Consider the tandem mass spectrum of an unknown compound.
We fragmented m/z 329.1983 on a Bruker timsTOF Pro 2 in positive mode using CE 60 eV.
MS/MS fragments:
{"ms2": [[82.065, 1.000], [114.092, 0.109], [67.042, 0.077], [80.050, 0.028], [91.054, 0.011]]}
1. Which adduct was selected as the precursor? [M+H]+
2. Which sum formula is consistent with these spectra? C18H24N4O2
3. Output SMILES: COC1CC(C(=O)NCc2ccc(Cn3cccn3)cc2)N(C)C1
